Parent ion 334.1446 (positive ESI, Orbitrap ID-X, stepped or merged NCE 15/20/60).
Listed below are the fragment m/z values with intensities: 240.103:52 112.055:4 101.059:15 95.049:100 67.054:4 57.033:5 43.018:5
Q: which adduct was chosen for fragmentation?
[M+H]+
Best-fit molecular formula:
C18H20FNO4
Formula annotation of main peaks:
240.103 C12H15FNO3+; 101.059 C5H9O2+; 95.049 C6H7O+; 57.033 C3H5O+; 43.018 C2H3O+
What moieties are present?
amide; benzene ring; furan; aryl fluoride
Top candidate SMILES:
Cc1ccc(CN(C(=O)C2OCCOC2C)c2ccc(F)cc2)o1
